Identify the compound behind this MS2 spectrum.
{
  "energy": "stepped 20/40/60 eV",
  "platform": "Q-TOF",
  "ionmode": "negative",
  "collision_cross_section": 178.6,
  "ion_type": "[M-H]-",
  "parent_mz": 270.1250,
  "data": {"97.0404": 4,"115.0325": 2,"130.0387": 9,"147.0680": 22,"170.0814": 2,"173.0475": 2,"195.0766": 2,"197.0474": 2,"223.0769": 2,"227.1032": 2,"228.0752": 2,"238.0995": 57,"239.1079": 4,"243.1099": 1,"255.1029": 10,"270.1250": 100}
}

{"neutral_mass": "271.1321", "precursor_ion": "C15H16N3O2-", "fragments": "255.1029 C14H13N3O2-; 239.1079 C14H13N3O-; 238.0995 C14H12N3O-; 147.0680 C9H9NO-; 97.0404 C4H5N2O-", "neutral_losses": "CH3 (a methyl radical) to 255.1029, CH4O (methanol) to 238.0995", "formula": "C15H17N3O2", "rdbe": "9", "groups": "amide; methoxy; benzene ring; pyrazole", "smiles": "C(=O)(Nc1c(OC)ccc2c1CCC2)c1cc(C)n[nH]1"}
